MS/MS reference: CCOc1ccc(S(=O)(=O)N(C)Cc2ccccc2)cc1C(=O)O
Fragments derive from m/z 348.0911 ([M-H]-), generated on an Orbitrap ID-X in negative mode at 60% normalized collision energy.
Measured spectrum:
• 64.9697   100 = HO2S-
• 108.0212   81 = C6H4O2-
• 63.9619   62 = O2S-
• 139.9932   55 = C6H4O2S-
• 121.0289   26 = C7H5O2-
• 155.9880   24 = C6H4O3S-
• 184.0432   14 = C8H10NO2S-
• 92.0263   14 = C6H4O-
• 93.0341   5 = C6H5O-
• 79.9572   4 = O3S-
